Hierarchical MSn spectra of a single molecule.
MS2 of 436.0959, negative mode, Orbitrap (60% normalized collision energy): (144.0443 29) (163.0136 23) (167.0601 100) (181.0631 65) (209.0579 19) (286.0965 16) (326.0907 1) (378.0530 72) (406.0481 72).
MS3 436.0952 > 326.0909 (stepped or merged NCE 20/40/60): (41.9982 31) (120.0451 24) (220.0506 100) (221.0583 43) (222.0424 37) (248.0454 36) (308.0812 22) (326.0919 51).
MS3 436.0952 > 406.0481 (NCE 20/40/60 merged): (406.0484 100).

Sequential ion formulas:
C22H18N3O5S- -(C2H6)-> C20H12N3O5S-
1. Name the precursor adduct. [M-H]-
2. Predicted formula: C22H19N3O5S
3. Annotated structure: COc1cc(NC2=NS(=O)(=O)c3ccccc32)c(OC)cc1NC(=O)c1ccccc1
